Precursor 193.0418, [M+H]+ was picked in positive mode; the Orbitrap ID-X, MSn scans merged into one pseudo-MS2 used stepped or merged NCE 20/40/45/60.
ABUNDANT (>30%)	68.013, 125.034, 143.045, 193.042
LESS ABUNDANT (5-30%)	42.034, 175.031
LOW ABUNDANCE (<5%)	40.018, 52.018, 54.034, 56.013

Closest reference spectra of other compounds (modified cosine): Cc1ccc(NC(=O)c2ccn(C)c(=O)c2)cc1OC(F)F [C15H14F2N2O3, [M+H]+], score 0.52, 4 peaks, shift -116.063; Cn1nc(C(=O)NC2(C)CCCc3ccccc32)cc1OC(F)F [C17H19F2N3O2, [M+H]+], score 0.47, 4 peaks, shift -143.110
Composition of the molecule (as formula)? C6H6F2N2O3
Calculated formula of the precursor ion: C6H7F2N2O3+
Propose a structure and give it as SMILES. c1(C(=O)O)cc(OC(F)F)n(C)n1
